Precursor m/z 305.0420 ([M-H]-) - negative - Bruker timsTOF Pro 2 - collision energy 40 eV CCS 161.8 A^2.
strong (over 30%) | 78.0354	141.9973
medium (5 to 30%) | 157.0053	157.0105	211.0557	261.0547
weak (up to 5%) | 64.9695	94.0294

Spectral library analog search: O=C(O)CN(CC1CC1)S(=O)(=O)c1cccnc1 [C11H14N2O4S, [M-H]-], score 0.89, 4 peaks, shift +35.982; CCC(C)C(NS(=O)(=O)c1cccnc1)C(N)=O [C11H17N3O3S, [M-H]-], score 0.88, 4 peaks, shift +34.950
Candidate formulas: C11H12F2N2O4S (+2.3 ppm), C11H15O8P (-3.8 ppm), C6H13ClF2N6O2S (+5.1 ppm); 79 CHNOPSFCl formulas within 10 ppm
Identify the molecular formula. C11H12F2N2O4S
Fragment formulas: 211.0557 C9H11N2O2S-; 141.9973 C5H4NO2S-; 94.0294 C5H4NO-; 78.0354 C5H4N-
What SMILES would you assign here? O=C(O)c1ccc(S(=O)(=O)NCCC2CC2(F)F)cn1
Compound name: 5-{[2-(2,2-difluorocyclopropyl)ethyl]sulfamoyl}pyridine-2-carboxylic acid
